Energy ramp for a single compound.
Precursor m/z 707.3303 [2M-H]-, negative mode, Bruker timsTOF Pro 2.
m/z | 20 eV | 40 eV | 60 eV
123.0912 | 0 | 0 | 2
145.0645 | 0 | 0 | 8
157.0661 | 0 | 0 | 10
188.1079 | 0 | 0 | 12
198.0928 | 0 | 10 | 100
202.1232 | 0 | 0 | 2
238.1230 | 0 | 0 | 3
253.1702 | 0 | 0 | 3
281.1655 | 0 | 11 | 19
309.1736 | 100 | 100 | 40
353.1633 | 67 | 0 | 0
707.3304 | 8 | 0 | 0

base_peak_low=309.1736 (C18H21N4O-); base_peak_high=198.0928 (C13H12NO-)
fragments	353.1633 C19H21N4O3-; 309.1736 C18H21N4O-; 198.0928 C13H12NO-; 188.1079 C12H14NO-; 157.0661 C11H9O-
formula	C19H22N4O3
name	rac-1-{1-[(1R,2R)-2-(3-methylphenyl)cyclopropanecarbonyl]piperidin-3-yl}-1H-1,2,3-triazole-4-carboxylic acid
smiles	C1CCC(n2cc(C(=O)O)nn2)CN1C(=O)C1CC1c1cccc(C)c1
